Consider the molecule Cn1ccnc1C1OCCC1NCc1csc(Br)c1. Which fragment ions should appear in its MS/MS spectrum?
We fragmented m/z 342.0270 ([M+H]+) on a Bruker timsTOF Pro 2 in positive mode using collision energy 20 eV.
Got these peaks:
Large [over 30%]: [342.0272 [C13H17BrN3OS+],324.0164 [C13H15BrN3S+],153.1024 [C8H13N2O+]]
Medium [5 to 30%]: [312.0165 [C12H15BrN3S+],286.9844,268.9744,259.9739 [C9H11BrNOS+],174.9212 [C5H4BrS+],151.0871 [C8H11N2O+],150.1028 [C8H12N3+],123.0919 [C7H11N2+]]
Small [up to 5%]: [229.9638 [C8H9BrNS+]]
CCS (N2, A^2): 163.8
